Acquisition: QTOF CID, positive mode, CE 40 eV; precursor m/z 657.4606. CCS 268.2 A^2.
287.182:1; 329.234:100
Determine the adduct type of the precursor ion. [2M+H]+. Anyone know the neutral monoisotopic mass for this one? 328.2263. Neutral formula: C19H28N4O. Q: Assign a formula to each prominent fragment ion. 329.234 C19H29N4O+.
